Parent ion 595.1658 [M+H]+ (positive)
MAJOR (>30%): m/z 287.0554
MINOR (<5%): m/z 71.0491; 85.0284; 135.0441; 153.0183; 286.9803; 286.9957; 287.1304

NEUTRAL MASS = 594.1585
FORMULA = C27H30O15
DIAGNOSTIC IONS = 153.0183 = flavonoid A-ring RDA ion (1,3A+)
RDBE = 13
CLASS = Flavonoid glycosides
NP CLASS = Shikimates and Phenylpropanoids; Flavonoids
SMILES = CC1OC(OC2C(Oc3cc(O)c4c(=O)cc(-c5ccc(O)c(O)c5)oc4c3)OC(CO)C(O)C2O)C(O)C(O)C1O
NAME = Lonicerin
REPORTED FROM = Cynara cardunculus, Mentha x piperita and 18 more
INSTRUMENT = Orbitrap ID-X
COLLISION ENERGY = NCE 60
